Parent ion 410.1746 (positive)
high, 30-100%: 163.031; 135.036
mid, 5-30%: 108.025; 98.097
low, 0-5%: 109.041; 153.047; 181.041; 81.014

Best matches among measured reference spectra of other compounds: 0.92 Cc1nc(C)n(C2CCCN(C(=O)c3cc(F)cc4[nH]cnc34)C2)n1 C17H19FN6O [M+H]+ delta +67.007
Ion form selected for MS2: [M+H]+
Elemental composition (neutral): C20H20FN7O2
Note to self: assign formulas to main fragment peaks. 163.031 C8H4FN2O+, 135.036 C7H4FN2+, 98.097 C6H12N+
Output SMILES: Cn1cc(-c2nc(C3CCCCCN3C(=O)c3cc(F)cc4[nH]cnc34)no2)cn1
Instrument: Bruker timsTOF Pro 2
Which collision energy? 60 eV
CCS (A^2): 200.5
